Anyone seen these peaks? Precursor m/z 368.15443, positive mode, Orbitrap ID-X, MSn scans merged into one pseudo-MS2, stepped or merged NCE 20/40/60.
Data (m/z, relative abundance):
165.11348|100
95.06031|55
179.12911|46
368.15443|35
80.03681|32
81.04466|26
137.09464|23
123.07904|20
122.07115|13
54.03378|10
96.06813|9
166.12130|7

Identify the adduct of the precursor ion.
[M+H]+
What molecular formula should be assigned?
C16H22FN5O2S
Please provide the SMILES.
Cc1nc(NCCNS(=O)(=O)c2cc(F)ccc2C)cc(N(C)C)n1
